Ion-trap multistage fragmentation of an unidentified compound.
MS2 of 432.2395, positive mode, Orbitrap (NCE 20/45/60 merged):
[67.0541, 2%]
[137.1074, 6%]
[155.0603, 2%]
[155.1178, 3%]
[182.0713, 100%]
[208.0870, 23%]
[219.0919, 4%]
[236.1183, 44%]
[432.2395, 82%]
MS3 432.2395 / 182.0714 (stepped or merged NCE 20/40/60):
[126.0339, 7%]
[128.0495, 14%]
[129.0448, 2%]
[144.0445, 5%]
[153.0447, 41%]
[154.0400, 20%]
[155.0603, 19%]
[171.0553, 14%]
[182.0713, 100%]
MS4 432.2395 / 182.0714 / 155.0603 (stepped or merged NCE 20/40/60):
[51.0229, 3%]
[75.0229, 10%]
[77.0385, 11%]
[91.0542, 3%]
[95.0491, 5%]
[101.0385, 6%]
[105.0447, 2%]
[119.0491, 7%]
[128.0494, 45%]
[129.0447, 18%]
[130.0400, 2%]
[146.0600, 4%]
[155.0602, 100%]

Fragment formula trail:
C25H30N5O2+, minus C14H22N2O2 gives C11H8N3+, minus CHN gives C10H7N2+
Question: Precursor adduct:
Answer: [M+H]+
Question: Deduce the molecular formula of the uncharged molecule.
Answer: C25H29N5O2
Question: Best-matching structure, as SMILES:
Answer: CC(=O)N1CCN(CC#CCOC2CCN(c3nc4ccccc4cc3C#N)CC2)CC1
